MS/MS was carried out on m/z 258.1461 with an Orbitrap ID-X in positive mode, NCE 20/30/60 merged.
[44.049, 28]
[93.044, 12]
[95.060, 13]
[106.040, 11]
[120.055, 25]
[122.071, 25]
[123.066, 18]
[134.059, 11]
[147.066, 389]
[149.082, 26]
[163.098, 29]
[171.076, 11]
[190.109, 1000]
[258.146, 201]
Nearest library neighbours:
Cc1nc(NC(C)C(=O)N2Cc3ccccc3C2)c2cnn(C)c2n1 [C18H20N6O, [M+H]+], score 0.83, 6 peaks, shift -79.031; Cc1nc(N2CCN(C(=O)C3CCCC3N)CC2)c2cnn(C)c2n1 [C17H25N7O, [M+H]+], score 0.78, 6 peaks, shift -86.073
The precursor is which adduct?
[M+H]+
Neutral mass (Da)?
257.1389
Formula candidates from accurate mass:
C12H15N7 (-0.3 ppm), C14H18F3N (-1.2 ppm), C9H16FN7O (-4.7 ppm), C11H19N3O4 (+4.9 ppm); 5 CHNOPSFCl formulas within 5 ppm
Anyone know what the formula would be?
C12H15N7
Determine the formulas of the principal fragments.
190.109 C9H12N5+; 147.066 C7H7N4+
Calculate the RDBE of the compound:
9
Assigned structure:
Cc1nc(NCCn2cccn2)c2cnn(C)c2n1
